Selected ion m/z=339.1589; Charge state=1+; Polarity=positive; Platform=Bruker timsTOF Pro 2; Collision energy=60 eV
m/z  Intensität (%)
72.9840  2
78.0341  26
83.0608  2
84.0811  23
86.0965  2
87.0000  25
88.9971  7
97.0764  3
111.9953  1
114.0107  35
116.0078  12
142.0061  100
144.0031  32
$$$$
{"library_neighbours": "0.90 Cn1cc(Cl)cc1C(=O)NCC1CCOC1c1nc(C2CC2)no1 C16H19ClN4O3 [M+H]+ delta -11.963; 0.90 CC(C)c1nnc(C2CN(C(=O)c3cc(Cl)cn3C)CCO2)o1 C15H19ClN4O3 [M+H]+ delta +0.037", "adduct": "[M+H]+", "candidate_formulas": "C16H23ClN4O2 (+2.0 ppm), C14H24F6S (+3.9 ppm), C10H23F4N4O2P (+6.4 ppm), C19H21F3O2 (+6.7 ppm), C9H17F3N10O (-6.7 ppm); 55 CHNOPSFCl formulas within 10 ppm", "formula": "C16H23ClN4O2", "groups": "amide, lactam, tertiary amine, piperazine, aryl chloride", "smiles": "Cn1cc(Cl)cc1C(=O)N1CCN(C2CCCCNC2=O)CC1"}
